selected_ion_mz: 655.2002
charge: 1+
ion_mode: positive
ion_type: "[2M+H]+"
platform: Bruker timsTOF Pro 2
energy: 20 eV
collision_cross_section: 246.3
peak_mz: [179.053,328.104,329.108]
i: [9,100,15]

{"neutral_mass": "327.0963", "formula": "C15H21NO3S2", "name": "4-{4-[(ethylsulfanyl)methyl]benzoyl}-1lambda6,4-thiazepane-1,1-dione", "smiles": "CCSCc1ccc(C(=O)N2CCCS(=O)(=O)CC2)cc1"}
